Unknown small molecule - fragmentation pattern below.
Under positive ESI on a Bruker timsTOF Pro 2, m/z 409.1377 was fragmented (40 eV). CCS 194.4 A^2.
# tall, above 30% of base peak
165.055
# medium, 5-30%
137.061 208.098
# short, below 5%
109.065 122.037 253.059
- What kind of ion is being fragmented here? [M+H]+
- What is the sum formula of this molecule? C20H19F3N2O4
- Can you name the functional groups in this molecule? amide, lactam, methoxy, benzene ring, piperazine, trifluoromethyl
- Give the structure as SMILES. COc1ccc(C(=O)N2CCNC(=O)C2c2ccc(C(F)(F)F)cc2)cc1OC
